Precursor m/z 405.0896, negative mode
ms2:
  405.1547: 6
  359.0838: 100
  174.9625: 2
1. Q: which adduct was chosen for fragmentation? [M+HCOO]-
2. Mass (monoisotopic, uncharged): 360.0911
3. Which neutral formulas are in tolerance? C15H21ClN2O4S (+0.9 ppm), C10H22Cl2N6O2S (+3.3 ppm), C20H18ClFO3 (-4.0 ppm); 62 CHNOPSFCl formulas within 5 ppm
4. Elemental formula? C15H21ClN2O4S
5. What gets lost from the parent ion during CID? CH2O2 (formic acid from the adduct) to 359.0838
6. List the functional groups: amide; alcohol; sulfonamide; benzene ring; aryl chloride
7. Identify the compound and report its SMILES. CC(NS(=O)(=O)c1ccc(Cl)cc1)C(=O)NCC1(O)CCCC1
8. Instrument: Orbitrap ID-X
9. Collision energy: 20% (normalized)
